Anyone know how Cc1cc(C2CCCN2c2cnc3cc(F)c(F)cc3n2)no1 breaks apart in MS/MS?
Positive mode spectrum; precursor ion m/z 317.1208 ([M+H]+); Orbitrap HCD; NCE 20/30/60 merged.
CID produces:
# m/e I(rel)
68.049 2
136.076 4
137.071 2
165.026 11
167.042 3
183.036 17
205.057 4
206.052 4
217.057 5
219.060 6
232.068 3
234.084 100
317.121 41
